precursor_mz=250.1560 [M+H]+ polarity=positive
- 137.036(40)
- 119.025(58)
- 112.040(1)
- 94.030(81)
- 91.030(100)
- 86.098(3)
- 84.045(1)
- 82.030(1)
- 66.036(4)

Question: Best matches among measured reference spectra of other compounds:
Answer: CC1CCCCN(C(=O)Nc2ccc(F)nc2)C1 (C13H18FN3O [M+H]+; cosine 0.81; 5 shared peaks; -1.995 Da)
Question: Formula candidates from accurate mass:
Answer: C12H24ClNO2 (-3.3 ppm), C13H19N3O2 (+4.0 ppm), C8H20ClN7 (+7.4 ppm); 6 CHNOPSFCl formulas within 10 ppm
Question: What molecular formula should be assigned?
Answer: C13H19N3O2
Question: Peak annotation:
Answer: 119.025 C6H3N2O+, 94.030 C5H4NO+, 91.030 C5H3N2+
Question: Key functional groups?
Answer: urea, pyridine
Question: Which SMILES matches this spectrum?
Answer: CCOc1cccc(NC(=O)N(CC)C2CC2)n1
Question: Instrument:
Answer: Bruker timsTOF Pro 2
Question: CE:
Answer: 60 eV
Question: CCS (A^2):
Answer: 157.9
